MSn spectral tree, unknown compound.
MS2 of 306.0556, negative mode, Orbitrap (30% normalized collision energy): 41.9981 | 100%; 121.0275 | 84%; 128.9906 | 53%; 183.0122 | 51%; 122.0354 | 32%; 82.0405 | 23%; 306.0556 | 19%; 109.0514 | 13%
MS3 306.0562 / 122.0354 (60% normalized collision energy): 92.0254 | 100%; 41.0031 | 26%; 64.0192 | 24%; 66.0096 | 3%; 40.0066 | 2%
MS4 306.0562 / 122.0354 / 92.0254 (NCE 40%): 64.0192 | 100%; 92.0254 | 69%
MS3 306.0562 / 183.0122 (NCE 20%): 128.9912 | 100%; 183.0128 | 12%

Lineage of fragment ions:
C13H10ClFN5O-, minus C5H5N3O gives C8H5ClFN2-
1. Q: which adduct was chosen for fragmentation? [M-H]-
2. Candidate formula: C13H11ClFN5O
3. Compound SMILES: Fc1cccc(Cl)c1Cc1noc(CCc2ncn[nH]2)n1
